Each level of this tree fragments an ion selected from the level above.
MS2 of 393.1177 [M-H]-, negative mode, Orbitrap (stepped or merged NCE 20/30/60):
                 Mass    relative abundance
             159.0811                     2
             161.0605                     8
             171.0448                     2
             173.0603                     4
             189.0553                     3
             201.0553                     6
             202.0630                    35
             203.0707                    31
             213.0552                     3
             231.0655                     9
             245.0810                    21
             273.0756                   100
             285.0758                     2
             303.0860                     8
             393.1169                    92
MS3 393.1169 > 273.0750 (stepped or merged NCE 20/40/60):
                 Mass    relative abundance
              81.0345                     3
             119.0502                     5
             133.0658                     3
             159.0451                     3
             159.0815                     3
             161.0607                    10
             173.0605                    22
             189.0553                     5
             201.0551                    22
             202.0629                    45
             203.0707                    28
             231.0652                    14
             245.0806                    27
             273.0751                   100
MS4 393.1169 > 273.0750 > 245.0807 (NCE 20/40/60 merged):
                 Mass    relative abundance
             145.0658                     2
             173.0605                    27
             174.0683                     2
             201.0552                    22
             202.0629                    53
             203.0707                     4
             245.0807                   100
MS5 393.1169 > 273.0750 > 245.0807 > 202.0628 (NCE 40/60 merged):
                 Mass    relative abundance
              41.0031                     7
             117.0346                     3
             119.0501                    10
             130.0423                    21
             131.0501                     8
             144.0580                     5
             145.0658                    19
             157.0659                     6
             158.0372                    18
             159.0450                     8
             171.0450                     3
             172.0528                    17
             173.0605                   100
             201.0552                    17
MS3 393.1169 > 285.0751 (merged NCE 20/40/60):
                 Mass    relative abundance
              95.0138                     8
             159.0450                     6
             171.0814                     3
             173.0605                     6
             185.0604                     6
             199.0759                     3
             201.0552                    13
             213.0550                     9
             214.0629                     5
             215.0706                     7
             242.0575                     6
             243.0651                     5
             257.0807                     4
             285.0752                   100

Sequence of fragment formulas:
C19H21O9- -(C4H8O4)-> C15H13O5- -(CO)-> C14H13O4- -(C2H3O)-> C12H10O3-
C19H21O9- -(C3H8O4)-> C16H13O5-
1. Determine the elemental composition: C19H22O9
2. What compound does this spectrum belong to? Aloeresin B
3. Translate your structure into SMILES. CC(=O)Cc1cc(=O)c2c(C)cc(O)c(C3OC(CO)C(O)C(O)C3O)c2o1
